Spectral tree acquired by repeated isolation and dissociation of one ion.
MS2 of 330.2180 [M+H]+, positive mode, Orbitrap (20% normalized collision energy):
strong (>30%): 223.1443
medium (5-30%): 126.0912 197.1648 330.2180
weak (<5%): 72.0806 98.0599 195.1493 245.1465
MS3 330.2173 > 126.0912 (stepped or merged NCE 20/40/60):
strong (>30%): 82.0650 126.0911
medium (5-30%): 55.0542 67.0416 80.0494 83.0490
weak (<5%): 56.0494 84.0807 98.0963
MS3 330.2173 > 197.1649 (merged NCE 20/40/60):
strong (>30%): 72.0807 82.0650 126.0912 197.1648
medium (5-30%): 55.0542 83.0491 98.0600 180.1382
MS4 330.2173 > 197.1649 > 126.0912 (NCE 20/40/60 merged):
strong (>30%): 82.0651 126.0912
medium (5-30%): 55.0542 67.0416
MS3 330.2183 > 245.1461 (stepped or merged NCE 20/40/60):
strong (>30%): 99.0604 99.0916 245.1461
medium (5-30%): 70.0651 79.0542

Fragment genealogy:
C19H28N3O2+ -(C12H16N2O)-> C7H12NO+
C19H28N3O2+ -(C8H7NO)-> C11H21N2O+ -(C4H9N)-> C7H12NO+
Molecular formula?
C19H27N3O2
Propose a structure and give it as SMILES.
O=C(CC1CCN(C(=O)NCc2ccccc2)CC1)N1CCCC1
